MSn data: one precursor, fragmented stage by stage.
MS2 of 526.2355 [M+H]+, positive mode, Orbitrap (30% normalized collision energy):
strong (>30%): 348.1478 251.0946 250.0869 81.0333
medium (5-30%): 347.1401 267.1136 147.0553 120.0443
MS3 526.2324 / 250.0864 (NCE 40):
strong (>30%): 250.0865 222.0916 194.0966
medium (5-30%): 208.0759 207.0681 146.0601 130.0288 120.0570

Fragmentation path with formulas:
C31H32N3O5+, minus C15H20N2O3 gives C16H12NO2+
1. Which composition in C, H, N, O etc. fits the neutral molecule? C31H31N3O5
2. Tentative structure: c1c(C2Nc3ccccc3C(=O)N2Cc2ccco2)ccc(OC)c1COc1c(C)cc(NC(C)=O)cc1C
